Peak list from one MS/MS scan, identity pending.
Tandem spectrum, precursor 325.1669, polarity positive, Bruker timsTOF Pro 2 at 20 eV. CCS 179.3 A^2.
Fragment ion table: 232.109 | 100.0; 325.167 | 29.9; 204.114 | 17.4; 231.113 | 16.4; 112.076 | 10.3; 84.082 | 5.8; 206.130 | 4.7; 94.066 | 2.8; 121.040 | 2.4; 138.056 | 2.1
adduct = [M+H]+
formula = C18H20N4O2
smiles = O=C(Nc1cccnc1)C1CCCN(C(=O)Nc2ccccc2)C1
